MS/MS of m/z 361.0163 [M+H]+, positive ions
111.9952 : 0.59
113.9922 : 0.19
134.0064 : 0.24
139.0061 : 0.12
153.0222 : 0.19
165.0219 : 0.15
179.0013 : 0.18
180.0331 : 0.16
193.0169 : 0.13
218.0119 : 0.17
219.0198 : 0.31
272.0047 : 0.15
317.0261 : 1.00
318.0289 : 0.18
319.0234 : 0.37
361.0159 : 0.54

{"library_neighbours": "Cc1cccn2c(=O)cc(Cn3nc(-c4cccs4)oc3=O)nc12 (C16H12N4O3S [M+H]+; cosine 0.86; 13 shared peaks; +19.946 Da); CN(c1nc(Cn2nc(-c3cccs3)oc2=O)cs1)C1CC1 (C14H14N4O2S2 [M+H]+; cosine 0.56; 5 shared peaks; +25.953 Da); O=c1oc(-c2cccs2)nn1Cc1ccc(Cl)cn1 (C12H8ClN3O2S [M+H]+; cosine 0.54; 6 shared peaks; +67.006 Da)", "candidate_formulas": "C12H3F2N8O2P (+1.6 ppm), C15H9ClN4O3S (+1.8 ppm), C17H10Cl2N2O3 (+6.0 ppm); 175 CHNOPSFCl formulas within 10 ppm", "formula": "C15H9ClN4O3S", "precursor_ion": "C15H10ClN4O3S+", "fragments": "317.0261 C14H10ClN4OS+, 193.0169 C9H6ClN2O+, 179.0013 C8H4ClN2O+, 165.0219 C8H6ClN2+", "smiles": "O=c1oc(-c2cccs2)nn1Cc1cc(=O)n2cc(Cl)ccc2n1", "instrument": "Bruker timsTOF Pro 2", "collision_energy": "stepped 20/40/60 eV", "ccs": "180.1"}
